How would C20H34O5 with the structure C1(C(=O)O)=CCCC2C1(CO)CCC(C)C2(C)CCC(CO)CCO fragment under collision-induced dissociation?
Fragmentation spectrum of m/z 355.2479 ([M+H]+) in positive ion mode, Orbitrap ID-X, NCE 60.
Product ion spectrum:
**above 30% of base peak** 55.054 [C4H7+] / 67.054 [C5H7+] / 69.070 [C5H9+] / 79.054 [C6H7+] / 81.070 [C6H9+] / 91.054 [C7H7+] / 93.070 [C7H9+] / 95.085 [C7H11+] / 105.070 [C8H9+] / 107.085 [C8H11+] / 109.101 [C8H13+] / 119.085 [C9H11+] / 131.086 [C10H11+] / 145.101 [C11H13+]
**5-30%** 117.070 [C9H9+] / 121.101 [C9H13+] / 129.070 [C10H9+] / 133.101 [C10H13+] / 143.086 [C11H11+] / 159.117 [C12H15+]
